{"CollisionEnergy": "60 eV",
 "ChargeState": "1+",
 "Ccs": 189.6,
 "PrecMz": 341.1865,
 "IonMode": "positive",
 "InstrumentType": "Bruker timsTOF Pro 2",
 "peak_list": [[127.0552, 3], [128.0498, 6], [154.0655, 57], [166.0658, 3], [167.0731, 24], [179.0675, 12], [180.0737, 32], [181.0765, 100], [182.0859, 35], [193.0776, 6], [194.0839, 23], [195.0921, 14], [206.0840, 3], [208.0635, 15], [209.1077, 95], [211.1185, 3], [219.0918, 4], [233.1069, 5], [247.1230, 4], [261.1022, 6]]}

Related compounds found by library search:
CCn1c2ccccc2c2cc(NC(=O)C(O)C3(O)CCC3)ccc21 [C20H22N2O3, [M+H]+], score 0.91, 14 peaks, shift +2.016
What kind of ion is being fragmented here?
[M+H]+
Theoretical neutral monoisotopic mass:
340.1787
Possible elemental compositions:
C20H24N2O3 (+1.6 ppm), C11H29N6O2PS (-5.3 ppm), C12H29ClN6OS (-5.8 ppm), C15H30FO5P (-6.7 ppm), C15H22F2N6O (-9.1 ppm); 42 CHNOPSFCl formulas within 10 ppm
Candidate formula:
C20H24N2O3
Interpreted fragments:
261.1022 C17H13N2O+; 209.1077 C14H13N2+; 208.0635 C13H8N2O+; 195.0921 C13H11N2+; 194.0839 C13H10N2+; 182.0859 C12H10N2+; 181.0765 C12H9N2+; 167.0731 C12H9N+
Can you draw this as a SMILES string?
CCn1c2ccccc2c2cc(NC(=O)C(O)C(C)(O)CC)ccc21
